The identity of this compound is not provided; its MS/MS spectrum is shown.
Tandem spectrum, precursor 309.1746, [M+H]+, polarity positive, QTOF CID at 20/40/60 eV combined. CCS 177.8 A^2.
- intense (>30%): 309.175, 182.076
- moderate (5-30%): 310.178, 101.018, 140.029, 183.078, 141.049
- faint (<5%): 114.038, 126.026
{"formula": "C15H24N4OS", "smiles": "Cc1nn2c(CNC3(C)CCOCC3)c(C(C)C)nc2s1"}
